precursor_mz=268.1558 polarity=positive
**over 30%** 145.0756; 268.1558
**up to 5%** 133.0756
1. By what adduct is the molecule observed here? [M+H]+
2. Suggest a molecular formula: C15H17N5
3. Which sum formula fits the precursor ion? C15H18N5+
4. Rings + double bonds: 10
5. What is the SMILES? Cc1cc(C)nc(NCc2nc3ccccc3n2C)n1
6. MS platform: Orbitrap ID-X
7. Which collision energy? NCE 20
